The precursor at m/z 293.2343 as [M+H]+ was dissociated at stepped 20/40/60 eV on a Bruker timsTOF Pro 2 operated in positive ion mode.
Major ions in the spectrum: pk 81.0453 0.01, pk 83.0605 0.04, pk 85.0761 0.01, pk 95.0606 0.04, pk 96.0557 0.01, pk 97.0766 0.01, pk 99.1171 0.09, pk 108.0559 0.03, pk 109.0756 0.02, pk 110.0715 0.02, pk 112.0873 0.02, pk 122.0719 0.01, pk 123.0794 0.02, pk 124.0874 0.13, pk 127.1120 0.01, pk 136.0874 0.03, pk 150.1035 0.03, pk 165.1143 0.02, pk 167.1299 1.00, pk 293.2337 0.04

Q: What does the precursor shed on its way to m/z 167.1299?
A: C8H14O
Q: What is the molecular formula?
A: C16H28N4O
Q: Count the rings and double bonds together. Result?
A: 5
Q: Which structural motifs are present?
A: amide; aniline nitrogen; piperazine; pyrazole
Q: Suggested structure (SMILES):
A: CCCC(C(=O)N1CCN(c2cnn(C)c2)CC1)C(C)C
Q: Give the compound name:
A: 1-[4-(1-methyl-1H-pyrazol-4-yl)piperazin-1-yl]-2-(propan-2-yl)pentan-1-one
